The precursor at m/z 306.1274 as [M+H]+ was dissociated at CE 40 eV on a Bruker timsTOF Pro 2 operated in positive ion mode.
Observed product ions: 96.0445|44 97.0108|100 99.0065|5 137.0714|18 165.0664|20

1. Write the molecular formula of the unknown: C15H19N3O2S
2. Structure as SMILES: CCN(Cc1cccs1)C(=O)Cc1c(C)nc(C)[nH]c1=O
